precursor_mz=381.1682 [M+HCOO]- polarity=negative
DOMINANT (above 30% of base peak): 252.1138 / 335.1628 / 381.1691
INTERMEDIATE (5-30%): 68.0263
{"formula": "C18H20N6O", "precursor_ion": "C19H21N6O3-", "smiles": "C1CC(O)(Cn2ccnn2)CN1c1ccnc(Cc2ccccc2)n1", "instrument": "Bruker timsTOF Pro 2", "collision_energy": "20 eV", "ccs": "196.8"}
